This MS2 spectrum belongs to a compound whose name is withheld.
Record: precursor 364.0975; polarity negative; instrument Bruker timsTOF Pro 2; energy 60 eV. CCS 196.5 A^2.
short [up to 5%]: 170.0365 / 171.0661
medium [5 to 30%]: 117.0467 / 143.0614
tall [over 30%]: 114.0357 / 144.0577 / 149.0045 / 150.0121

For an [M-H]- ion, the uncharged species has mass 364.0975 + 1.0073 = 365.1048 Da.
There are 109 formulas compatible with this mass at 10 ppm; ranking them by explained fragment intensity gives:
C14H13F2N7O3 0.0 ppm, 100%
C12H15F4N7S +0.5 ppm, 100%
C16H19N3O5S +0.6 ppm, 100%
C19H16ClN5O +1.2 ppm, 100%
Spectrum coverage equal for C19H16ClN5O and C14H13F2N7O3. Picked C19H16ClN5O, +1.2 ppm, RDBE 14.
The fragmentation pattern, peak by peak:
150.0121 C8H5ClN-, loss of C11H10N4O
149.0045 C8H4ClN-, loss of C11H11N4O
143.0614 C9H7N2-, loss of C10H8ClN3O
114.0357 C8H4N-, loss of C11H11ClN4O
These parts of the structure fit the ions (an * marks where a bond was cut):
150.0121 *c1cc2c(Cl)cccc2[nH]1
149.0045 *c1cc2c(Cl)cccc2[nH]1
114.0357 *c1cc2c(*)cccc2[nH]1
The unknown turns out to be 4-chloro-N-{1-[4-(1H-1,2,4-triazol-1-yl)phenyl]ethyl}-1H-indole-2-carboxamide; its formula is C19H16ClN5O and its SMILES is CC(NC(=O)c1cc2c(Cl)cccc2[nH]1)c1ccc(-n2cncn2)cc1.
Record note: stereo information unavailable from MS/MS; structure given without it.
